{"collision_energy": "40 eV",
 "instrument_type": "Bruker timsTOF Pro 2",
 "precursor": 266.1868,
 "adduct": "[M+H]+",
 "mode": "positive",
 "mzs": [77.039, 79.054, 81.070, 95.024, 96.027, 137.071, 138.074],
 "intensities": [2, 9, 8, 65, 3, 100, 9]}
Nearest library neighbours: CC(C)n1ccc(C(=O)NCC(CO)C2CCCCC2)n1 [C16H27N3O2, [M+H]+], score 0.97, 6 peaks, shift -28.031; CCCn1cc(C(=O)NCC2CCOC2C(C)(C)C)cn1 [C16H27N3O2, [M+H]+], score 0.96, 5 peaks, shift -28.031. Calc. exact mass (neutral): 265.1790. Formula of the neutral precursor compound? C14H23N3O2. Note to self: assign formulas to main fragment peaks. 137.071 C7H9N2O+, 95.024 C4H3N2O+, 81.070 C6H9+, 79.054 C6H7+. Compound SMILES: COC1(CCNC(=O)c2ccn(C(C)C)n2)CCC1.
